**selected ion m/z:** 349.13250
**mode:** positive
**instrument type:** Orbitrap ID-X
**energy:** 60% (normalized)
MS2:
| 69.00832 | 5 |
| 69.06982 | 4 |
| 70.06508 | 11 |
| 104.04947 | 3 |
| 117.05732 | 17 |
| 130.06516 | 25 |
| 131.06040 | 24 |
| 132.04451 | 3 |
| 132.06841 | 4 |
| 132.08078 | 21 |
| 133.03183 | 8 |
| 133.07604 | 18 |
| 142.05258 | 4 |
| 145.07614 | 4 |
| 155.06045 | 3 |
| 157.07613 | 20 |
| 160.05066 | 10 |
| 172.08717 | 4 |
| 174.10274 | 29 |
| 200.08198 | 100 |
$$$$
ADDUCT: [M+H]+
FORMULA: C16H20N4O3S
SMILES: Cc1cc(NC(=O)NC2(C)CCS(=O)(=O)C2)nn1-c1ccccc1
